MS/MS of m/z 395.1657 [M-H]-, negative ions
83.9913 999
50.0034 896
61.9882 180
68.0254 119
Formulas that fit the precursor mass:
C20H24N6OS (-0.6 ppm), C16H27ClF2N4O3 (-2.5 ppm), C17H31ClFN2O3P (-3.8 ppm), C20H21FN6O2 (+5.0 ppm); 58 CHNOPSFCl formulas within 5 ppm
MolecularFormula:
C20H24N6OS
What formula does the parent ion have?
C20H23N6OS-
Inferred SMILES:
c1cnc(C(NC(=O)CN2CCC(Cn3ccnn3)CC2)c2ccccc2)s1
Instrument:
Orbitrap ID-X
Collision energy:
60% (normalized)
